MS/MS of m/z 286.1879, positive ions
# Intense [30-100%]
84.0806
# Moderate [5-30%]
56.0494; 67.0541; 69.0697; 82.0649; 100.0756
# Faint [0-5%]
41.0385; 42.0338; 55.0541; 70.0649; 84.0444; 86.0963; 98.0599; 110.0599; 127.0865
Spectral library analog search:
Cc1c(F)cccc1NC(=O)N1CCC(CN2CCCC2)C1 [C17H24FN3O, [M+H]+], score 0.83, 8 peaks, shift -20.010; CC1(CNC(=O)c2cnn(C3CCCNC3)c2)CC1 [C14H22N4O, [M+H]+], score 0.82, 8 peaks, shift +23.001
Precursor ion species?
[M+H]+
Formula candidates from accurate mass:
C12H23N5O3 (+1.9 ppm), C9H24FN5O4 (-2.1 ppm), C10H25F2N5S (+2.6 ppm), C7H24ClN9O (+4.9 ppm)
Elemental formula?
C12H23N5O3
Contained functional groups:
carboxylic acid, primary amine, urea
Write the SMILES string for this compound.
CC1(CCCNC(=O)NCCCCC(N)C(=O)O)N=N1
Name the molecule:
DiZPK
Instrument:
Orbitrap ID-X
Collision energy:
NCE 60%
